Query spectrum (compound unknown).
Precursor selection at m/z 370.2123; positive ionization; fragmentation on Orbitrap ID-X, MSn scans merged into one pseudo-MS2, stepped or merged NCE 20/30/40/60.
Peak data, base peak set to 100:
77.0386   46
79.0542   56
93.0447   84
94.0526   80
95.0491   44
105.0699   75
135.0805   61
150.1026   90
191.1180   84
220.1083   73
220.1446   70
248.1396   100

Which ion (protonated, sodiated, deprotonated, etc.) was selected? [M+H]+. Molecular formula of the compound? C21H27N3O3. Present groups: amide, benzene ring, pyrrolidine. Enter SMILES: Cc1ccc(C)c(OCC(=O)N2CCC3CCC32c2nnc(C(C)C)o2)c1.
